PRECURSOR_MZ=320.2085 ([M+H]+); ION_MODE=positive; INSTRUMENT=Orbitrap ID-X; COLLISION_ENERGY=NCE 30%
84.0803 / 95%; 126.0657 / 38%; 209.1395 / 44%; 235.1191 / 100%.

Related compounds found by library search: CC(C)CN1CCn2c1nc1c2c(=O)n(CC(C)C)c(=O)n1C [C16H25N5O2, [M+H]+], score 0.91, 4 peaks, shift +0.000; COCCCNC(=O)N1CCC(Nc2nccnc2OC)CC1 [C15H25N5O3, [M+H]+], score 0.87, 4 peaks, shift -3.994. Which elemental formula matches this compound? C16H25N5O2. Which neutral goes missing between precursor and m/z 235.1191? C5H11N. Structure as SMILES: C1CCC(NC(=O)N2CCC(Nc3nccnc3OC)CC2)C1. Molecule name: N-CYCLOPENTYL-4-[(3-METHOXYPYRAZIN-2-YL)AMINO]PIPERIDINE-1-CARBOXAMIDE.
